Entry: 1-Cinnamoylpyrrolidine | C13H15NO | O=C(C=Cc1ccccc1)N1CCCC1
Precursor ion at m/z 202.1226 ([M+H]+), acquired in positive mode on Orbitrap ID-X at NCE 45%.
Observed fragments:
55.054,11%
72.080,10%
98.060,6%
103.054,58%
131.049,100%
202.123,6%
